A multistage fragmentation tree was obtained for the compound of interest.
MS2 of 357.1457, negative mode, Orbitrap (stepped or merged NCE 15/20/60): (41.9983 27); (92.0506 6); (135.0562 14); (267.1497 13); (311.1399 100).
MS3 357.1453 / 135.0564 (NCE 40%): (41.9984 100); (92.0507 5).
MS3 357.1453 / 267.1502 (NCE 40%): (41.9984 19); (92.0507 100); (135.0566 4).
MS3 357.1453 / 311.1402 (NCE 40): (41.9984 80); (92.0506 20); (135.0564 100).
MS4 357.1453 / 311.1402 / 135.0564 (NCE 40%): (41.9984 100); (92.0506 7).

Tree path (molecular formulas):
C19H21N2O5-, minus C12H14O4 gives C7H7N2O-
C19H21N2O5-, minus C2H2O4 gives C17H19N2O-
C19H21N2O5-, minus CH2O2 gives C18H19N2O3-, minus C11H12O2 gives C7H7N2O-
- Ionization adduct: [M+HCOO]-
- what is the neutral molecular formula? C18H20N2O3
- Translate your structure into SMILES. Cc1ncc(C(=O)O)cc1C(=O)NCc1ccc(C(C)C)cc1
